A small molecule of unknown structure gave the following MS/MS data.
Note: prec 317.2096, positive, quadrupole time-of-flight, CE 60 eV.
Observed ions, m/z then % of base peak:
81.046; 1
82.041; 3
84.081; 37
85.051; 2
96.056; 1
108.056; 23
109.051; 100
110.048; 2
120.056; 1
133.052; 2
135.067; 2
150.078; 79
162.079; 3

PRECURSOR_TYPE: [M+H]+. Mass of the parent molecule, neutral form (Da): 316.2012. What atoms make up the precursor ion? C16H25N6O+. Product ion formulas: 162.079 C7H8N5+, 150.078 C6H8N5+, 84.081 C5H10N+. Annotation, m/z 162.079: C7H8N5+. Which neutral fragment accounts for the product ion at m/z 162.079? C9H17NO. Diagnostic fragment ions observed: 84.081 = tetrahydropyridinium (piperidine type). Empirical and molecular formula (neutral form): C16H24N6O. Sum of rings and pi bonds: 8. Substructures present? amide, piperidine, pyrimidine. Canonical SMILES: Cc1cc(NC2CCN(C(=O)CC(C)C)CC2)n2ncnc2n1.
